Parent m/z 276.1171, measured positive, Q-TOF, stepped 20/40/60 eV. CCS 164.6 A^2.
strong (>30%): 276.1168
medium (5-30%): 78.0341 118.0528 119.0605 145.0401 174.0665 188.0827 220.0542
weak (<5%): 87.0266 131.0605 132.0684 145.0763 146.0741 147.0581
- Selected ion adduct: [M+H]+
- Which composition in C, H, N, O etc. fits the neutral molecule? C14H17N3OS
- SMILES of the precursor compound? n12ccccc1ncc2C(=O)N1CCSC(C)C1C
